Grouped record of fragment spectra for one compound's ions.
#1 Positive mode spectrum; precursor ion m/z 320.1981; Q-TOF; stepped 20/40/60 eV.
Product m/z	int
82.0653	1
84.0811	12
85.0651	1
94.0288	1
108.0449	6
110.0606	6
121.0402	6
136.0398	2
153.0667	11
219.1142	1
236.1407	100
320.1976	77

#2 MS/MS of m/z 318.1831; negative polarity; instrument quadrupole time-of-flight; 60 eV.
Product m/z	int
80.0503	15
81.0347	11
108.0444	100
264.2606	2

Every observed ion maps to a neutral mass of 319.1908 from 320.1981 as [M+H]+; 319.1904 from 318.1831 as [M-H]-.
Molecular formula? C17H25N3O3
Peak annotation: from the [M-H]- precursor, 108.0444 C6H6NO-; 81.0347 C5H5O-; 80.0503 C5H6N-
Enter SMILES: CC(C)CC(=O)N1CCC(NC(=O)c2cccc(=O)n2C)CC1
What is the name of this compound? 1-methyl-N-[1-(3-methylbutanoyl)piperidin-4-yl]-6-oxo-1,6-dihydropyridine-2-carboxamide
